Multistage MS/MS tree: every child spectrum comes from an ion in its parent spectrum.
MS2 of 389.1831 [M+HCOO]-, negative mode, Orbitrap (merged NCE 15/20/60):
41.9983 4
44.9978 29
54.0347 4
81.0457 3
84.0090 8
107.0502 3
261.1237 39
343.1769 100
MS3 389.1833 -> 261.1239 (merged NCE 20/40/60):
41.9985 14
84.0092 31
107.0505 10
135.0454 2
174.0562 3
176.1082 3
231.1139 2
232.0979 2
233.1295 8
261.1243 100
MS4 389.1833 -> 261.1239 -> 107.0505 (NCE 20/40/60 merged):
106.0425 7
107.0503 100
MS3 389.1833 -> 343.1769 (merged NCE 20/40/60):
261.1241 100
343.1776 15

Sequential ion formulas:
C19H25N4O5- -(C5H8N2O2)-> C14H17N2O3-
C19H25N4O5- -(CH2O2)-> C18H23N4O3-
Q: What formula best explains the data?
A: C18H24N4O3
Q: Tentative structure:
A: Cc1cc(C(=O)NCC(O)c2ccnn2C)ccc1N1CCOCC1
